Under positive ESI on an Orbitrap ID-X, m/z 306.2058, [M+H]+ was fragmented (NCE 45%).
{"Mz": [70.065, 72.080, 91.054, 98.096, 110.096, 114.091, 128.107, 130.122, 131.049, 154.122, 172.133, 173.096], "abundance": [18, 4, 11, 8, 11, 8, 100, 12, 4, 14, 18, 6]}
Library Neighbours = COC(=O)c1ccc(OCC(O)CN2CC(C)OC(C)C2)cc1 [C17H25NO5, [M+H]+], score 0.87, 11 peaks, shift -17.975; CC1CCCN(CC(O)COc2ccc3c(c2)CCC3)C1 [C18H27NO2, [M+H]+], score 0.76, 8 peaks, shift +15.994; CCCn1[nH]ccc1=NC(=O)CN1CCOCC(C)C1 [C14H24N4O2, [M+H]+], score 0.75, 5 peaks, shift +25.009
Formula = C18H27NO3
Smiles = c1(CC=C)ccccc1OCC(O)CN1CC(C)OC(C)C1
